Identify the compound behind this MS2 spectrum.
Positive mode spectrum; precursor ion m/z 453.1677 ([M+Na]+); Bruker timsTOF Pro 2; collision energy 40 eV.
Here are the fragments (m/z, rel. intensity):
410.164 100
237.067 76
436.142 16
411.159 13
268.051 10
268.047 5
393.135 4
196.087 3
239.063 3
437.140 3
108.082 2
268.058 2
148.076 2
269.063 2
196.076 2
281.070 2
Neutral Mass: 430.1787
Precursor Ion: C20H26N6NaO3S+
Fragments: 436.142 C20H23N5NaO3S+, 410.164 C19H25N5NaO2S+, 237.067 C9H14N2NaO2S+
Neutral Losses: H3N (ammonia) to 436.142; CHNO (isocyanic acid) to 410.164
Formula: C20H26N6O3S
Rdbe: 11
Groups: amide, urea, thioether, benzene ring
Name: N-{4-[(carbamoylamino)carbonyl]cyclohexyl}-2-{[4-(2-ethylphenyl)-4H-1,2,4-triazol-3-yl]sulfanyl}acetamide
Smiles: CCc1ccccc1-n1cnnc1SCC(=O)NC1CCC(C(=O)NC(N)=O)CC1
